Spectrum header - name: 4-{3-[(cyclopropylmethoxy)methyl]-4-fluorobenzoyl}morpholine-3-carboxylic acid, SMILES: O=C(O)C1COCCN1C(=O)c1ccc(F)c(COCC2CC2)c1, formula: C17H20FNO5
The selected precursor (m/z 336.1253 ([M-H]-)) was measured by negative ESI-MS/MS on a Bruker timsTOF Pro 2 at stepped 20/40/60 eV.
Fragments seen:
223.078 (100), 179.088 (62), 107.031 (26), 336.126 (16), 87.024 (3), 124.033 (3), 220.078 (3)
CCS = 176.0
